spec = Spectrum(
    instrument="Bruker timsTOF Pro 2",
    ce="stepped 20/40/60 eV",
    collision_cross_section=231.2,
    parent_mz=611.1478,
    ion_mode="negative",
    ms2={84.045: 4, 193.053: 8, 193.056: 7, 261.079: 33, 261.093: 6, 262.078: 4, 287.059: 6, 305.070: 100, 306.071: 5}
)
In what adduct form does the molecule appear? [2M-H]-. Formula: C15H15ClN2O3. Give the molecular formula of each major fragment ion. 305.070 C15H14ClN2O3-, 287.059 C15H12ClN2O2-, 193.053 C10H10ClN2-, 84.045 C4H6NO-. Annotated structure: O=C(O)C1CC1C(=O)NCCc1c[nH]c2ccc(Cl)cc12. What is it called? 2-{[2-(5-chloro-1H-indol-3-yl)ethyl]carbamoyl}cyclopropane-1-carboxylic acid.
